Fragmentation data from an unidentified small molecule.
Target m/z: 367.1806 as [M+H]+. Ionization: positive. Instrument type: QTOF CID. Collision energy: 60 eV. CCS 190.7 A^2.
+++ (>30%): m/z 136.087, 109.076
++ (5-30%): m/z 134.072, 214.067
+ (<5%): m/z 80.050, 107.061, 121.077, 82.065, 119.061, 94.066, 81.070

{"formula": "C17H26N4O3S", "smiles": "c12cnn(C)c1CCN(S(C)(=O)=O)C2C(=O)NCC1(CC2CC2)CC1"}
